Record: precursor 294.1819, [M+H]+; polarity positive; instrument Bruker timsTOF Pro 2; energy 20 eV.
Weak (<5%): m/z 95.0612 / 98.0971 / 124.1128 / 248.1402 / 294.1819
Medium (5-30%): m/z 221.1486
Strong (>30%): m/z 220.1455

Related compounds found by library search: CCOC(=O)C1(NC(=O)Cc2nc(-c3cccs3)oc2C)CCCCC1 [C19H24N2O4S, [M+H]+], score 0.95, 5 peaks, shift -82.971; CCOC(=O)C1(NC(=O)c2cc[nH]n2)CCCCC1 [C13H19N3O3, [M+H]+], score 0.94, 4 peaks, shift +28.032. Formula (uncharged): C15H23N3O3. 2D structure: CCOC(=O)C1(NC(=O)C(C)n2cccn2)CCCCC1.
